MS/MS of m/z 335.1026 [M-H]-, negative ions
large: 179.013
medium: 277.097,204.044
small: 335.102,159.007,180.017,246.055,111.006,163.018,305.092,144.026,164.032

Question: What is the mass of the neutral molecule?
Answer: 336.1097
Question: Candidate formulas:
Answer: C14H16F4N2O3 (+0.5 ppm), C20H17FN2S (+0.7 ppm), C11H20N4O6S (-1.4 ppm), C17H21FN2S2 (-9.3 ppm), C14H24O5S2 (+10.0 ppm); 81 CHNOPSFCl formulas within 10 ppm
Question: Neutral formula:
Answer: C14H16F4N2O3
Question: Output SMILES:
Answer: CC(NC(=O)COc1ccc(F)c(C(F)(F)F)c1)C(=O)N(C)C
Question: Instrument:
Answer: Bruker timsTOF Pro 2
Question: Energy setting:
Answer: stepped 20/40/60 eV
Question: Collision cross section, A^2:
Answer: 171.3
